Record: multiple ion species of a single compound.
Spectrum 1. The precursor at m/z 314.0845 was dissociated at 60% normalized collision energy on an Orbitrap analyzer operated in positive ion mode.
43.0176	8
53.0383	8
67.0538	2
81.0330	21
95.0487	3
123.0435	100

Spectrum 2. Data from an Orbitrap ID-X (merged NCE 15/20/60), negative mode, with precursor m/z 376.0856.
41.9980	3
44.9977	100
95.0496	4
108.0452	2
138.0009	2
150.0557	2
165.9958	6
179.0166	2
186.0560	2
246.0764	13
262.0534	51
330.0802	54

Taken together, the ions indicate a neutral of 331.0878 from 314.0845 as [M+H-H2O]+; 331.0874 from 376.0856 as [M+HCOO]-.
FORMULA	C17H17NO4S
FRAGMENTS	from the [M+HCOO]- precursor, 330.0802 C17H16NO4S-, 262.0534 C13H12NO3S-, 246.0764 C13H12NO4-, 165.9958 C7H4NO2S-, 95.0496 C6H7O-
SMILES	o1c(C)cc(C(=O)NCC(O)(c2ccsc2)c2ccco2)c1C
